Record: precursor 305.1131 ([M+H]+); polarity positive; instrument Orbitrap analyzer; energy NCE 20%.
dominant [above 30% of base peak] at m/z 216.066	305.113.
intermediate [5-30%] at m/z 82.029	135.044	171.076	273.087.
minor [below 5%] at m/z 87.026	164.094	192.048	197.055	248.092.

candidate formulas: C15H16N2O5 (-0.3 ppm), C15H22ClFOS (-1.9 ppm), C8H22ClN4O4P (-2.9 ppm), C9H17N6O4P (+3.1 ppm); 22 CHNOPSFCl formulas within 5 ppm
formula: C15H16N2O5
fragments: 273.087 C14H13N2O4+, 216.066 C12H10NO3+, 135.044 C8H7O2+
smiles: COC(=O)c1cc(C)ccc1Oc1cc(=O)n(C)c(=O)n1C
name: methyl 2-[(1,3-dimethyl-2,6-dioxo-1,2,3,6-tetrahydro-4-pyrimidinyl)oxy]-5-methylbenzoate
